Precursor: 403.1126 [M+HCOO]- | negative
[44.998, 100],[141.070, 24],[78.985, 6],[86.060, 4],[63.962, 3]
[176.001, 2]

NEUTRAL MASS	358.1140
FORMULA	C22H18N2OS
SMILES	O=C(Cc1cccc2ccccc12)NCc1cncc(-c2ccsc2)c1
INSTRUMENT	Orbitrap ID-X
COLLISION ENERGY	60% (normalized)
